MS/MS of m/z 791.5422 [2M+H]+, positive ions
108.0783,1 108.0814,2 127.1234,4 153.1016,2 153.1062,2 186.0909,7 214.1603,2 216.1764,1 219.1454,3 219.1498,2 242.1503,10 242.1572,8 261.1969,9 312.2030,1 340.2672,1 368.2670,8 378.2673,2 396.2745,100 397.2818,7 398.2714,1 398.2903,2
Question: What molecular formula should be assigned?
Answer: C23H33N5O
Question: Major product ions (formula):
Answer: 396.2745 C23H34N5O+; 127.1234 C7H15N2+
Question: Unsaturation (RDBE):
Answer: 10
Question: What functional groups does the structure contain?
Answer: amide; primary amine; benzene ring; pyrrolidine
Question: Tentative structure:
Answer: CCCc1c(C(=O)N2CC3CCC(N)C3C2)nnn1-c1ccc(C(C)(C)C)cc1
Question: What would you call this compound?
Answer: 2-[1-(4-tert-butylphenyl)-5-propyl-1H-1,2,3-triazole-4-carbonyl]-octahydrocyclopenta[c]pyrrol-4-amine
Question: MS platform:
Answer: Bruker timsTOF Pro 2
Question: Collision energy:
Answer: 60 eV
Question: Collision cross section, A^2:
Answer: 287.2
